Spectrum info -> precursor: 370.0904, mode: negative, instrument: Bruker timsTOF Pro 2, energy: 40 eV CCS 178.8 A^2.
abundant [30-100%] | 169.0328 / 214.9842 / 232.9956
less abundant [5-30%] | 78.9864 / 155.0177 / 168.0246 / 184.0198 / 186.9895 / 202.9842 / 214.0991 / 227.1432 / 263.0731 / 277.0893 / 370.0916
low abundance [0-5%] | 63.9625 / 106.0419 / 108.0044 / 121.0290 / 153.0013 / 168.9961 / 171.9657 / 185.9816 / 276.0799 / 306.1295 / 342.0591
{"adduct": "[M-H]-", "neutral_mass": "371.0973", "precursor_ion": "C15H20N3O4S2-", "fragments": "232.9956 C8H9O4S2-; 214.9842 C8H7O3S2-; 169.0328 C8H9O2S-", "formula": "C15H21N3O4S2", "rdbe": "7", "smiles": "CCn1nc(C)c(NS(=O)(=O)c2cc(S(C)(=O)=O)ccc2C)c1C"}
